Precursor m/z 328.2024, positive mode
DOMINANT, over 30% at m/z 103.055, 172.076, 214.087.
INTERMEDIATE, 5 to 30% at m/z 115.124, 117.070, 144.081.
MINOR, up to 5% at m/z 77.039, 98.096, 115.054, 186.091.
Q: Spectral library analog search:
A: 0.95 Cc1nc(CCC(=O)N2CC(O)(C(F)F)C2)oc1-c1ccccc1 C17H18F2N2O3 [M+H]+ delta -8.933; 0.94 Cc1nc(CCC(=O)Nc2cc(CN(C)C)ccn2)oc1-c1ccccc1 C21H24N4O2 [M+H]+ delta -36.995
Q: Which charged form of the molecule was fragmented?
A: [M+H]+
Q: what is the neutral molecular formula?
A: C19H25N3O2
Q: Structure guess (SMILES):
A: Cc1nc(CCC(=O)N2CC(C)NC(C)C2)oc1-c1ccccc1
Q: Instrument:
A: Bruker timsTOF Pro 2
Q: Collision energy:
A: 40 eV
Q: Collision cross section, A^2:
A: 187.2
